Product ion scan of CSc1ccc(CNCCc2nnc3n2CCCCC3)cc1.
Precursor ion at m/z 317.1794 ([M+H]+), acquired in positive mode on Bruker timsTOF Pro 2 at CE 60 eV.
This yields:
s [30-100%]:
122.0191 [C7H6S+]; 137.0427 [C8H9S+]
m [5-30%]:
78.0469 [C6H6+]; 121.0111 [C7H5S+]
w [0-5%]:
91.0549 [C7H7+]; 97.0634 [C4H7N3+]; 104.0625 [C8H8+]; 110.0700 [C5H8N3+]; 152.1179 [C8H14N3+]
Collision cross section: 172.8
